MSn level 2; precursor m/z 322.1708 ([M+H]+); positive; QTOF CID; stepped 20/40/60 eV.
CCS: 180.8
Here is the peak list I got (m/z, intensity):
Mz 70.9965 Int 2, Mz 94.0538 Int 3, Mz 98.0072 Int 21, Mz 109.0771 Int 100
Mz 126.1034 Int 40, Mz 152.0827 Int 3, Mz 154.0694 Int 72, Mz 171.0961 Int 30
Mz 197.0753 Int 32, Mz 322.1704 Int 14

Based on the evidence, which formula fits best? C15H23N5OS
Structural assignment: CCc1cc(CNC(=O)NCc2csc(C(C)(C)C)n2)[nH]n1
